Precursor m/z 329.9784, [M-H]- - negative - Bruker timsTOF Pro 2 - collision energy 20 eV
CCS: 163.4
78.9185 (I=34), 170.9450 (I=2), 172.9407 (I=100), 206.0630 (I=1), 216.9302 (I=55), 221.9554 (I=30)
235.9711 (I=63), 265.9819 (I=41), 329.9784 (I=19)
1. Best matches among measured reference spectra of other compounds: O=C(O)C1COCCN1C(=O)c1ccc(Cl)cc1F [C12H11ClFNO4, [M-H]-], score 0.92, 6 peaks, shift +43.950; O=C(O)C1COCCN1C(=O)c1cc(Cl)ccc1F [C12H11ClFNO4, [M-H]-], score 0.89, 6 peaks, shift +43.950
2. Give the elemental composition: C12H11BrFNO4
3. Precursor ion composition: C12H10BrFNO4-
4. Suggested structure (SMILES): O=C(O)C1COCCN1C(=O)c1cc(Br)ccc1F
